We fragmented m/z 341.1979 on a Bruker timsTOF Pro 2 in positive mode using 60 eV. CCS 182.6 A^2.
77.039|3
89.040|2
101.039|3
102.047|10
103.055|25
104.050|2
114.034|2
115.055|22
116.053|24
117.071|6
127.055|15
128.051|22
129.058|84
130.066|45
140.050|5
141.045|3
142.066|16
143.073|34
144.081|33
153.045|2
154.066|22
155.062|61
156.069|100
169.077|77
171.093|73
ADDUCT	[M+H]+
FORMULA	C19H24N4O2
FRAGMENTS	171.093 C11H11N2+, 169.077 C11H9N2+, 156.069 C10H8N2+, 155.062 C10H7N2+, 129.058 C9H7N+
DIAGNOSTIC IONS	77.039 = phenyl
SMILES	CN(C)c1cc(C(=O)N2CCC(CC(N)=O)CC2)nc2ccccc12
